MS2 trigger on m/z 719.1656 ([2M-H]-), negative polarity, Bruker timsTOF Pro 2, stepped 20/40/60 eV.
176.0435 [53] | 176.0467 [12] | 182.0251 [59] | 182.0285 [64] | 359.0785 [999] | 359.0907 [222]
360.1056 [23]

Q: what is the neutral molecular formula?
C14H15F3N4O2S
Which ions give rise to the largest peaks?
176.0435 C6H5F3N3-
Rings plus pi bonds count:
8
Which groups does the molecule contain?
sulfonamide; benzene ring; pyrimidine; trifluoromethyl
In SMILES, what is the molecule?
C(F)(F)(F)c1ccnc(N(C)C(C)c2ccc(S(N)(=O)=O)cc2)n1
